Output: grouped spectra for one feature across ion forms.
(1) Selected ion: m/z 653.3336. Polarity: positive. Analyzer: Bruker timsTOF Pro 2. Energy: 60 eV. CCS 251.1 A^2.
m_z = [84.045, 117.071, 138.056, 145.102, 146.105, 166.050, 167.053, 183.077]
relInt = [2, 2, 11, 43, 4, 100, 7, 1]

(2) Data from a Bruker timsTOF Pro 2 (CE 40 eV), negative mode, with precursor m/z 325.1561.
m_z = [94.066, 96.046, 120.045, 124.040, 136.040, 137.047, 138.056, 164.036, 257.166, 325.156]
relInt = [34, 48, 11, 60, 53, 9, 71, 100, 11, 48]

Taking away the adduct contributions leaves 326.1632 from 653.3336 as [2M+H]+; 326.1634 from 325.1561 as [M-H]-.
FORMULA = C19H22N2O3
FRAGMENTS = from the [2M+H]+ precursor, 166.050 C8H8NO3+; 145.102 C11H13+; 138.056 C7H8NO2+
SMILES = Cc1cc(O)cc(=O)n1CC(=O)NC1(C)CCCc2ccccc21
NAME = 2-(4-hydroxy-6-methyl-2-oxo-1,2-dihydropyridin-1-yl)-N-(1-methyl-1,2,3,4-tetrahydronaphthalen-1-yl)acetamide
